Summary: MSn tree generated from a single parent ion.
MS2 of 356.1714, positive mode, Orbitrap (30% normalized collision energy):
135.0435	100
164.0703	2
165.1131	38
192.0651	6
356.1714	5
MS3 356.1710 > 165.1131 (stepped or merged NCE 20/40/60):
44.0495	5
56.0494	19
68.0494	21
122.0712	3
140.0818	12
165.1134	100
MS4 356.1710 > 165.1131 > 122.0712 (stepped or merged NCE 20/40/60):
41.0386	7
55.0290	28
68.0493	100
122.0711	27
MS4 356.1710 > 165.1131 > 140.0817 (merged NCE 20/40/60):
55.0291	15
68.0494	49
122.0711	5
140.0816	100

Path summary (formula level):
C18H22N5O3+ -(C10H9NO3)-> C8H13N4+ -(C2H5N)-> C6H8N3+
ADDUCT	[M+H]+
FORMULA	C18H21N5O3
SMILES	COc1ccccc1C(=O)NCC(=O)N1CCn2c(nnc2C2CC2)C1
